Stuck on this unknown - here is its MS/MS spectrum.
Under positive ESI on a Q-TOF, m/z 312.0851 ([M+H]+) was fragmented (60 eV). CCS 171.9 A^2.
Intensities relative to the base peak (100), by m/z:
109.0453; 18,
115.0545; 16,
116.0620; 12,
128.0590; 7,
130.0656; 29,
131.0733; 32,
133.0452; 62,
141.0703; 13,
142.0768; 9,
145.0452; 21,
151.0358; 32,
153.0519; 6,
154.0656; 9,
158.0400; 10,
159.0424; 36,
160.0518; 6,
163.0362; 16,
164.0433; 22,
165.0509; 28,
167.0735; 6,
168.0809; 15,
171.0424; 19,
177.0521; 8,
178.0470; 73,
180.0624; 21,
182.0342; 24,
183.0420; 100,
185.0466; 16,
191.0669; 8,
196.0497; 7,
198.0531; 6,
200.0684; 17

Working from [M+H]+: M = 312.0851 - 1.0073 = 311.0778 Da.
Taking C15H12F3NO3 from the 58 candidates at 10 ppm (+2.9 ppm error, RDBE 9).
Identify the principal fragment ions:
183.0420 C10H6F3+, loss of C5H7NO3
182.0342 C10H5F3+, loss of C5H8NO3
180.0624 C10H8F2N+, loss of C5H5FO3
165.0509 C10H7F2+, loss of C5H6FNO3
164.0433 C10H6F2+, loss of C5H7FNO3
151.0358 C9H5F2+, loss of C6H8FNO3
133.0452 C9H6F+, loss of C6H7F2NO3
131.0733 C9H9N+, loss of C6H4F3O3
130.0656 C9H8N+, loss of C6H5F3O3
The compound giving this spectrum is 1-({3-[4-(trifluoromethyl)phenyl]prop-2-yn-1-yl}carbamoyl)cyclopropane-1-carboxylic acid, C15H12F3NO3, SMILES O=C(O)C1(C(=O)NCC#Cc2ccc(C(F)(F)F)cc2)CC1.
